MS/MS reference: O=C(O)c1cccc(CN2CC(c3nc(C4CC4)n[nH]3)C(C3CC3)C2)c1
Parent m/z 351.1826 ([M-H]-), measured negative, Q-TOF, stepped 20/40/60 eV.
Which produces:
high	174.103 [C10H12N3-] / 307.192 [C19H23N4-] / 351.182 [C20H23N4O2-]
mid	172.087 [C10H10N3-] / 188.119 [C11H14N3-]
low	134.072 [C7H8N3-] / 147.080 / 158.072 [C9H8N3-] / 215.130 [C12H15N4-]
Collision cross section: 199.7
